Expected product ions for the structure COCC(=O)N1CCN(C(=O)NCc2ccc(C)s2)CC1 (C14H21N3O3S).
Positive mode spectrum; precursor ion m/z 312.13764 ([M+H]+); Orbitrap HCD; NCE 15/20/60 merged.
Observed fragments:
Large [>30%]	111.02622
Medium [5-30%]	67.05399,95.04891
Small [<5%]	202.11929,125.07077,45.03339,78.04615,214.11951,44.97924
